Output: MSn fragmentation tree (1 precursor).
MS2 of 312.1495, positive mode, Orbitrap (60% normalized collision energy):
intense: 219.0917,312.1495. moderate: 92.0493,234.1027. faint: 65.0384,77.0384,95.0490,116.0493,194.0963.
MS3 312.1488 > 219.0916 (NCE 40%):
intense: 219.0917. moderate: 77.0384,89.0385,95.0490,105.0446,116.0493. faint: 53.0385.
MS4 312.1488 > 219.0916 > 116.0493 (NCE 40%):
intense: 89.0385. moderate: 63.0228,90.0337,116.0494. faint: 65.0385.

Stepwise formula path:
C21H18N3+ -(C6H7N)-> C15H11N2+
What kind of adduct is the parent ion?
[M+H]+
What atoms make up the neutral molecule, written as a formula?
C21H17N3
Deduced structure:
Cc1ccc2nc(-c3ccccc3)nc(-c3ccc(N)cc3)c2c1
What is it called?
4-(6-methyl-2-phenylquinazolin-4-yl)aniline
